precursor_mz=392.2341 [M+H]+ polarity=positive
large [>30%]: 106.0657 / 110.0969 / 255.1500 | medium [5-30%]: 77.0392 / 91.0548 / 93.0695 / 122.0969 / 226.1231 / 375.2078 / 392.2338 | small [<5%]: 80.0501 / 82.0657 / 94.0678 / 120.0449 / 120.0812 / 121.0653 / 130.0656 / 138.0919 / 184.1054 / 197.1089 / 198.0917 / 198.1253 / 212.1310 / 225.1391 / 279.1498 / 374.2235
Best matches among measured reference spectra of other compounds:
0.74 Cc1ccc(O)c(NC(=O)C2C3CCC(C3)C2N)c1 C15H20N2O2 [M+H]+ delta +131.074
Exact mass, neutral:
391.2260
Based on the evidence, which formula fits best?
C24H29N3O2
functional_groups:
amide; primary amine; benzene ring
Inferred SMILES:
CCN(C(=O)Cc1ccc(NC(=O)C2(N)CC3(CCC3)C2)cc1)c1ccccc1
Instrument:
Bruker timsTOF Pro 2
Which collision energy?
20/40/60 eV combined
CCS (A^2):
212.8
